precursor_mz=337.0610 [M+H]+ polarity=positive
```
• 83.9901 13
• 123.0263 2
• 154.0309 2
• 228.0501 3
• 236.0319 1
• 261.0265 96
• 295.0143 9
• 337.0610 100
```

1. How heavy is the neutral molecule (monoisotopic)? 336.0537
2. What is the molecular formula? C14H16N4S3
3. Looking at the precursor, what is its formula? C14H17N4S3+
4. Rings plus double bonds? 9
5. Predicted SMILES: CC(C)SCc1nnc2sc(CSc3ccccc3)nn12
6. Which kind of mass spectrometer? Orbitrap ID-X
7. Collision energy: NCE 20
